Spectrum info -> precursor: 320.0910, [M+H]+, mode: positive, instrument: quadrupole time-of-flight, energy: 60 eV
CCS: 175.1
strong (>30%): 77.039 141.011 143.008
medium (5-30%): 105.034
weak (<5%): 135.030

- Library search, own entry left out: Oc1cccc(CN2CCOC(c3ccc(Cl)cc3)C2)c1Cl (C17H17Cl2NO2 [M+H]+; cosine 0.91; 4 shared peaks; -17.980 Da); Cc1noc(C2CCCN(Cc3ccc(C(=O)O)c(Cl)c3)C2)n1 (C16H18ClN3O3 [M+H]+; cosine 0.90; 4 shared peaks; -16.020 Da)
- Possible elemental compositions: C14H14ClN5O2 (+0.4 ppm), C17H15F2NOS (-1.6 ppm), C9H15Cl2N9 (+3.1 ppm); 65 CHNOPSFCl formulas within 10 ppm
- Suggest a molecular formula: C14H14ClN5O2
- Precursor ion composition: C14H15ClN5O2+
- Top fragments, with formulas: 141.011 C7H6ClO+; 105.034 C7H5O+; 77.039 C6H5+
- Any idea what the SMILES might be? CCOc1ccc(CNc2nc(=O)c3cn[nH]c3[nH]2)cc1Cl
